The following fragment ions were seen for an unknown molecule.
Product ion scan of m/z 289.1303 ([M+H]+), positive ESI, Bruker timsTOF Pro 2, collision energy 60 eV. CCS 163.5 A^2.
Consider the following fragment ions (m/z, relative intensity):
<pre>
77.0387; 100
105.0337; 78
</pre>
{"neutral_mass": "288.1222", "precursor_ion": "C14H17N4O3+", "fragments": "77.0387 C6H5+", "formula": "C14H16N4O3", "rdbe": "9", "smiles": "COC1CC(C(N)=O)N(c2noc(-c3ccccc3)n2)C1"}
